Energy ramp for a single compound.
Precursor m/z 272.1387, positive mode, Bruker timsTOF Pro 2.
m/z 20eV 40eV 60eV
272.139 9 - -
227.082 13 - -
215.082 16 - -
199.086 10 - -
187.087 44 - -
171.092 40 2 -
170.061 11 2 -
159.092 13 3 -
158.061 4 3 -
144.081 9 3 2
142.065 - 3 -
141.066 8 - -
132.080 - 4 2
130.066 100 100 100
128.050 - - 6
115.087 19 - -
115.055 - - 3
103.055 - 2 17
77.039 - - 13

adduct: [M+H]+
formula: C15H17N3O2
smiles: CCN1CN(C(=O)Cc2c[nH]c3ccccc23)CC1=O
name: 3-ethyl-1-[2-(1H-indol-3-yl)acetyl]imidazolidin-4-one
